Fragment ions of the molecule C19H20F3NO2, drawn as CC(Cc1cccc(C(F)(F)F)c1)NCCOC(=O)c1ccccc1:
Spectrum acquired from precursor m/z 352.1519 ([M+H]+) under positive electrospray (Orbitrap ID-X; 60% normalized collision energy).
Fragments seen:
44.0493[175] [C2H6N+] 77.0382[66] [C6H5+] 95.0488[130] [C6H7O+] 105.0332[682] [C7H5O+] 149.0596[123] [C9H9O2+] 159.0415[999] [C8H6F3+]
